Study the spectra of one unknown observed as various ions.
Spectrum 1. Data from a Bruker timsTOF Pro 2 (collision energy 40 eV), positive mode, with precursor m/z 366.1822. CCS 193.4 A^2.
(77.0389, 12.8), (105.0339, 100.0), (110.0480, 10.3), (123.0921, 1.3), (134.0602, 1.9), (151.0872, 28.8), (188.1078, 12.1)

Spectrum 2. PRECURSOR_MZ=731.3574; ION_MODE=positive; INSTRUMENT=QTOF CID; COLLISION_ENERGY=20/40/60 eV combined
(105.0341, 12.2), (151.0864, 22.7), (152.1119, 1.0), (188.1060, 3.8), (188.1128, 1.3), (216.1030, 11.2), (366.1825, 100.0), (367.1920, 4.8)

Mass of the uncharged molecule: 365.1749 from 366.1822 as [M+H]+; 365.1751 from 731.3574 as [2M+H]+.
Q: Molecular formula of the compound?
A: C21H23N3O3
Q: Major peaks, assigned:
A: from the [2M+H]+ precursor, 366.1825 C21H24N3O3+, 216.1030 C13H14NO2+, 188.1060 C12H14NO+, 151.0864 C8H11N2O+, 105.0341 C7H5O+
Q: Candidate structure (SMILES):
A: CC1CN(C(=O)C2CCN(C(=O)c3ccccc3)CC2)c2cccnc2O1
